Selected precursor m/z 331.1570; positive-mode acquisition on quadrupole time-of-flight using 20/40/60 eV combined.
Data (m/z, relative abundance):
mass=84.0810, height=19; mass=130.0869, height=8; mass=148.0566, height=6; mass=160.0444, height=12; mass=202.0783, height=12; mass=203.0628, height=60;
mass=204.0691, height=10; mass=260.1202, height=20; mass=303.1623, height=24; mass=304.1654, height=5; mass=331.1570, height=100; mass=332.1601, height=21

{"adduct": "[M+H]+", "precursor_ion": "C17H20FN4O2+", "neutral_losses": "CO (carbon monoxide) to 303.1623", "formula": "C17H19FN4O2", "rdbe": "10", "groups": "amide, lactam, benzene ring, pyrazole, aryl fluoride", "name": "4-[1-(4-fluoro-2-methylphenyl)-1H-pyrazole-3-carbonyl]-3-methyl-1,4-diazepan-2-one", "smiles": "Cc1cc(F)ccc1-n1ccc(C(=O)N2CCCNC(=O)C2C)n1"}
